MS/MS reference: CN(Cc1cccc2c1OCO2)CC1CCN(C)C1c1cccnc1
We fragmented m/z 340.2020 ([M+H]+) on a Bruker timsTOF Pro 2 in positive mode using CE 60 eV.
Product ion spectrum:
m/z 135.044,999;130.065,58;117.057,51;105.034,104;79.055,122;77.039,261
CCS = 175.8
